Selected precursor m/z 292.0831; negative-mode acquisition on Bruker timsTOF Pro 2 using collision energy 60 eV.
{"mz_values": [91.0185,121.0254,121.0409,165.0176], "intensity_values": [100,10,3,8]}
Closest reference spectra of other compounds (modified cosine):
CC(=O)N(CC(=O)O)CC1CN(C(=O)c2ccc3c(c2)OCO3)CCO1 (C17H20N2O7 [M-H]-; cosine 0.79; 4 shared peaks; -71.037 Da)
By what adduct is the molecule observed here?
[M-H]-
Which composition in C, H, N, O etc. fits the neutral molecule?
C14H15NO6
Structure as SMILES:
C1Oc2ccc(C(=O)N3CCOC(CC(=O)O)C3)cc2O1
